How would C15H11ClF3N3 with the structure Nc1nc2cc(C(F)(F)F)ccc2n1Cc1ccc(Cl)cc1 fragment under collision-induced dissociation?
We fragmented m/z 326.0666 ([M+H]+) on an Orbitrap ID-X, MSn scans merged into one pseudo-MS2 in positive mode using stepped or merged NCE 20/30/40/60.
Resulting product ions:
48.984 21
62.015 32
63.023 136
65.039 30
72.984 95
75.000 24
89.039 291 C7H5+
90.046 122
99.000 154
125.015 999 C7H6Cl+
326.067 35 C15H12ClF3N3+
